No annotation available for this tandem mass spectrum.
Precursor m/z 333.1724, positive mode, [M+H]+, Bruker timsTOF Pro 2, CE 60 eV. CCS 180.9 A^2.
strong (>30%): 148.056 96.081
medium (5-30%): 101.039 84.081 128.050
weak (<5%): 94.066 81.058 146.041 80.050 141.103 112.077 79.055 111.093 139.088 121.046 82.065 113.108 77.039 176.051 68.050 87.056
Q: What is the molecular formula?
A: C17H21FN4O2
Q: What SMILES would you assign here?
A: NC(=O)CN1CCCC(NC(=O)Cc2c[nH]c3cc(F)ccc23)C1
